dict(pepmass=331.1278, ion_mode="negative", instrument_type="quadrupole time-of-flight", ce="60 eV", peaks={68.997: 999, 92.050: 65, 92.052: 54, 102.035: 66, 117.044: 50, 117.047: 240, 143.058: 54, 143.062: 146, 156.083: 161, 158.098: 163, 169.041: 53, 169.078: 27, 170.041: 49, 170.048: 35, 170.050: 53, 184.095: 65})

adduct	[M-H]-
formula	C15H19F3N2O3
smiles	Cc1ncc(C(=O)O)cc1C(=O)NC(CC(C)(C)C)C(F)(F)F
name	6-methyl-5-[(1,1,1-trifluoro-4,4-dimethylpentan-2-yl)carbamoyl]pyridine-3-carboxylic acid
